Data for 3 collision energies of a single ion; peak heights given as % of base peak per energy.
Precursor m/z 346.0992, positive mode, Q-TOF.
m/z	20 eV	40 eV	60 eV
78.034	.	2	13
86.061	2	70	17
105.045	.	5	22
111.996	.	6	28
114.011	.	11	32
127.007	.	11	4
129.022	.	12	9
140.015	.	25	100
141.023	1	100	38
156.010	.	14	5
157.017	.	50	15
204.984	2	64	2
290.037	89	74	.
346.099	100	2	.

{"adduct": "[M+H]+", "fragments": "290.037 C10H13ClN3O3S+, 141.023 C6H6ClN2+, 127.007 C5H4ClN2+, 111.996 C5H3ClN+, 105.045 C6H5N2+, 86.061 C4H8NO+, 78.034 C5H4N+", "formula": "C14H20ClN3O3S", "smiles": "O=S(=O)(NCCC1CC1)c1cnc(N2CCOCC2)c(Cl)c1"}
